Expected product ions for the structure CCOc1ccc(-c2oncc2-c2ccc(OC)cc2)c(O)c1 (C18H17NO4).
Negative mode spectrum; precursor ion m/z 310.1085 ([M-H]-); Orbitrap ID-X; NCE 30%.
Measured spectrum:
[m/z 131.0372, intensità 100; m/z 146.0607, intensità 18; m/z 239.0349, intensità 6; m/z 266.0459, intensità 3; m/z 281.0691, intensità 3; m/z 310.1075, intensità 27]
